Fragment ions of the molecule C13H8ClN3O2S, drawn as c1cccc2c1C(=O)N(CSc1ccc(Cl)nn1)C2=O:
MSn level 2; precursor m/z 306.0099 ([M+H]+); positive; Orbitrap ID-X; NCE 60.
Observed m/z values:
160.039 100 C9H6NO2+
133.028 35 C8H5O2+
132.044 2 C8H6NO+
130.029 5 C8H4NO+
105.033 8 C7H5O+
104.049 2 C7H6N+
95.049 4
